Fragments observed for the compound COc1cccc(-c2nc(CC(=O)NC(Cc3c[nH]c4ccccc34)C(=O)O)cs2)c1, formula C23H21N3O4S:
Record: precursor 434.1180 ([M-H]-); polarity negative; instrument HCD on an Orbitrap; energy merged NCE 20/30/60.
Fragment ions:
strong (above 30% of base peak): m/z 116.0496 [C8H6N-] 203.0810 [C11H11N2O2-]
medium (5-30%): m/z 74.0240 [C2H4NO2-] 142.0651 434.1158 [C23H20N3O4S-]
weak (below 5%): m/z 72.0083 [C2H2NO2-] 159.0915 [C10H11N2-] 164.0374
